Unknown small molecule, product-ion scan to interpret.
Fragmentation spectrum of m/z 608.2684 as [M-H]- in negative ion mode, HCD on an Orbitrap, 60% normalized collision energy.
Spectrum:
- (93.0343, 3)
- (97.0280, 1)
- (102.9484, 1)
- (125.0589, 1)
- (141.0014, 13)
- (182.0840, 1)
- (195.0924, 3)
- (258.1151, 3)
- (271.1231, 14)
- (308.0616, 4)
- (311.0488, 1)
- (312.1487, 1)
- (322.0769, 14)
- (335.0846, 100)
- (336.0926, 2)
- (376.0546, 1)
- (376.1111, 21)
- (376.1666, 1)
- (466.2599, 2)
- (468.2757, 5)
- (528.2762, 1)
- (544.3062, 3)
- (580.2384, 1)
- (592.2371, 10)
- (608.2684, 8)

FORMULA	C35H39N5O3S
SMILES	CCn1c(CCCc2ccc(-c3ccc(NS(=O)(=O)c4ccccc4)cn3)cc2)nn(Cc2ccc(C(C)(C)C)cc2)c1=O
